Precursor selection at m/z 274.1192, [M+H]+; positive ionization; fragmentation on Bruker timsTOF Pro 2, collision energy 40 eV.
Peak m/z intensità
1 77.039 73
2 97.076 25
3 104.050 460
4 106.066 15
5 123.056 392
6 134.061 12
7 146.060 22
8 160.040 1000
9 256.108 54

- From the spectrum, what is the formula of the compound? C14H15N3O3
- SMILES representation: c1c(C)nn(C)c1C(=O)Nc1ccc(C)cc1C(=O)O
